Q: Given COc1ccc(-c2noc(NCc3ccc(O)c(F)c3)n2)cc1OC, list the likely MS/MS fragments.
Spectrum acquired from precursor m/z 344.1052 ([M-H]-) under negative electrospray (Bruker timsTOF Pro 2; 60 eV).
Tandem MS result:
105.021 (19)  105.034 (10)(C7H5O-)  118.029 (8)(C7H4NO-)  119.025 (100)
133.016 (26)  136.021 (8)  145.042 (7)  147.020 (25)
Ion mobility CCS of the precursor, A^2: 287.9
